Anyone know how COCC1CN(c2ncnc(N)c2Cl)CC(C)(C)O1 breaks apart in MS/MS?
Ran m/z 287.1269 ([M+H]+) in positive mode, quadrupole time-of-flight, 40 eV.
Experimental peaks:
strong (>30%): 157.0279 183.0438 199.0749 287.1281
medium (5-30%): 118.0169 119.0606 130.0172 144.0327 145.0277 147.0671 149.0824 155.0376 158.0484 163.0984 171.0437 185.0593
weak (<5%): 144.0198 156.0328 207.1243 215.0694
CCS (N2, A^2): 166.4
